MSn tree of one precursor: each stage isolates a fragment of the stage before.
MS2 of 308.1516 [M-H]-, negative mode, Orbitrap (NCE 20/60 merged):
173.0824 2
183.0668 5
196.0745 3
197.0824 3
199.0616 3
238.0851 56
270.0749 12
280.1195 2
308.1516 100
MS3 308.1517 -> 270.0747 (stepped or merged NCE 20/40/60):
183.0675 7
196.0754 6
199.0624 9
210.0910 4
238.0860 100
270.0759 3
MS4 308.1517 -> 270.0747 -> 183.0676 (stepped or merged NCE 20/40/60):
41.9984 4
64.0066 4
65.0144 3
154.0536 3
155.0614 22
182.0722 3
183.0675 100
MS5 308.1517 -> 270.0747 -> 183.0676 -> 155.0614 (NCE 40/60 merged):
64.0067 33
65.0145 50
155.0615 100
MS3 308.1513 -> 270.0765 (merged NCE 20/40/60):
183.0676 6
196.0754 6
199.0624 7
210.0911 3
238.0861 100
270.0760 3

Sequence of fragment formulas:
C17H18N5O- -(CH10O)-> C16H8N5-
Formula	C17H19N5O
Smiles	Cc1cccc(-c2nc3nc(CN4CCCC4)cc(=O)n3[nH]2)c1
Name	2-(3-METHYLPHENYL)-5-[(PYRROLIDIN-1-YL)METHYL]-4H,7H-[1,2,4]TRIAZOLO[1,5-A]PYRIMIDIN-7-ONE
